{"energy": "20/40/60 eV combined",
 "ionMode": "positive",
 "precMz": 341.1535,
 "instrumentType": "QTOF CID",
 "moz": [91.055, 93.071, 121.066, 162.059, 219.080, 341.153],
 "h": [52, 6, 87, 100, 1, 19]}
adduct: [M+H]+
neutral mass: 340.1457
diagnostic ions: 91.055 = benzyl/tropylium
formula: C16H24N2O4S
rdbe: 6
smiles: COc1ccccc1CN(C)C(=O)CN(C)C1CCS(=O)(=O)C1
